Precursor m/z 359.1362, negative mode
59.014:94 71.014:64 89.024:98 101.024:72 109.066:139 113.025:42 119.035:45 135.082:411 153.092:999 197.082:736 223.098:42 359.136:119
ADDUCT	[M-H]-
NEUTRAL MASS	360.1420
FORMULA	C16H24O9
CLASS	Lipids and lipid-like molecules > Prenol lipids > Terpene glycosides
NP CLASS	Terpenoids > Monoterpenoids
SMILES	CC1CCC2C(C(=O)O)=COC(OC3OC(CO)C(O)C(O)C3O)C12
NAME	8-Epideoxyloganic acid
REPORTED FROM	Argylia radiata, Nepeta cataria, Pedicularis verticillata, Pedicularis kansuensis and 4 more
INSTRUMENT	Orbitrap ID-X
COLLISION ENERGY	NCE 30
